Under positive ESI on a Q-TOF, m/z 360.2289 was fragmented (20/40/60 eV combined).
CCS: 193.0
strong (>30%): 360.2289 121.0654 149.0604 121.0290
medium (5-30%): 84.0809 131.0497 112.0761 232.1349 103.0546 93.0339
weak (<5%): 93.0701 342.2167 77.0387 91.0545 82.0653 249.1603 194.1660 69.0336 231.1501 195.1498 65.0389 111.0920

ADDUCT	[M+H]+
FORMULA	C20H29N3O3
SMILES	CCOc1ccccc1C(=O)NCC1(NC(=O)C2CCN(C)C2)CCC1
NAME	N-(1-{[(2-ethoxyphenyl)formamido]methyl}cyclobutyl)-1-methylpyrrolidine-3-carboxamide
